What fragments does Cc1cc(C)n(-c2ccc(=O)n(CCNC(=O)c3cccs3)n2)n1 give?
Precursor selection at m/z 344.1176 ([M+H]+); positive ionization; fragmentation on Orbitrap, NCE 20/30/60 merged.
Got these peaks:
Tall: 110.9898 [C5H3OS+]; 154.0319 [C7H8NOS+]; 344.1171 [C16H18N5O2S+]. Medium: 97.0759 [C5H9N2+]; 191.0926 [C9H11N4O+]; 217.1083 [C11H13N4O+]; 260.1141 [C12H14N5O2+].
